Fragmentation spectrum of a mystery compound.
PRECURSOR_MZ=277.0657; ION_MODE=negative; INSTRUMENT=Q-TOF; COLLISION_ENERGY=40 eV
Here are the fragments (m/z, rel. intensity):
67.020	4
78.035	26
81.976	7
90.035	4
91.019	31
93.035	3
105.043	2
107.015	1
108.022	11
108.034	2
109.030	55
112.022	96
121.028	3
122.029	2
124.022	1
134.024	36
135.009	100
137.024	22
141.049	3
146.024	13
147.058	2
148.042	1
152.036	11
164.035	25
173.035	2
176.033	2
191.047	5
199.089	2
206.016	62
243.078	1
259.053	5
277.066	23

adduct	[M-H]-
formula	C13H14N2O3S
smiles	Cc1nc(CNC(=O)c2ccc(O)cc2O)sc1C
